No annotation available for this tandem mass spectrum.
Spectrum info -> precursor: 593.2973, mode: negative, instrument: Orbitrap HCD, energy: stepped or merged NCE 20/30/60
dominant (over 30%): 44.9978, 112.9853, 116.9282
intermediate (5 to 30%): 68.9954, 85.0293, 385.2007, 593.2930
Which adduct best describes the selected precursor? [M+HCOO]-. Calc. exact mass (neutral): 548.2985. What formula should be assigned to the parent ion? C31H45O11-. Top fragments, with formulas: 385.2007 C23H29O5-, 85.0293 C4H5O2-, 44.9978 CHO2-. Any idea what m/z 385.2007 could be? C23H29O5-. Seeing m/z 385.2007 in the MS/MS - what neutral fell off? C8H16O6. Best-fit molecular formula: C30H44O9. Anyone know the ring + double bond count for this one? 9. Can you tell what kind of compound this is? Lipids and lipid-like molecules > Steroids and steroid derivatives > Steroid lactones. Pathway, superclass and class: Terpenoids; Steroids; Cardenolides. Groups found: lactone, aldehyde, alcohol, methoxy, steroid-type tetracycle. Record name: Cymarin. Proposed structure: COC1CC(OC2CCC3(C=O)C4CCC5(C)C(C6=CC(=O)OC6)CCC5(O)C4CCC3(O)C2)OC(C)C1O.
